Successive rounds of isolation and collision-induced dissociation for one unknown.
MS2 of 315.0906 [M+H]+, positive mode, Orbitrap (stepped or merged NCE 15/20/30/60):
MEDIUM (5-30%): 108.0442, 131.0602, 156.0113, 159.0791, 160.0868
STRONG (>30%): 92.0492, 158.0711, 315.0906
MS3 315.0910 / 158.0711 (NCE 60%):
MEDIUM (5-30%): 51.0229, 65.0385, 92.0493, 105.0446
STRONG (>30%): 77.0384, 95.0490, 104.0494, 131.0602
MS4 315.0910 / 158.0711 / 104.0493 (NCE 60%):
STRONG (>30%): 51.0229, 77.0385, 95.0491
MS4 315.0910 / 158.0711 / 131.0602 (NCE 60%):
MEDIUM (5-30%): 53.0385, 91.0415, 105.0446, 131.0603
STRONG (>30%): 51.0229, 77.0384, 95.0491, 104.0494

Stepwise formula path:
C15H15N4O2S+, minus C6H7NO2S gives C9H8N3+, minus C2H2N2 gives C7H6N+
C15H15N4O2S+, minus C6H7NO2S gives C9H8N3+, minus CHN gives C8H7N2+
Q: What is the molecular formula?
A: C15H14N4O2S
Q: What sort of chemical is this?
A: Organoheterocyclic compounds > Azoles > Pyrazoles
Q: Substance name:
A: sulfaphenazole
Q: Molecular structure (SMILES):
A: Nc1ccc(S(=O)(=O)Nc2ccnn2-c2ccccc2)cc1
